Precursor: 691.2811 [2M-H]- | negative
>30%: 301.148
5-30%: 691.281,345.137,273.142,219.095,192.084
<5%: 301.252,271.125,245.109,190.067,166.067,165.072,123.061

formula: C17H19FN4O3
fragments: 345.137 C17H18FN4O3-, 166.067 C9H9FNO-
smiles: Cc1cc(C(=O)N2CCC(n3cc(C(=O)O)nn3)CC2)cc(C)c1F
name: 1-[1-(4-fluoro-3,5-dimethylbenzoyl)piperidin-4-yl]-1H-1,2,3-triazole-4-carboxylic acid
instrument: Bruker timsTOF Pro 2
collision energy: stepped 20/40/60 eV
ccs: 264.0
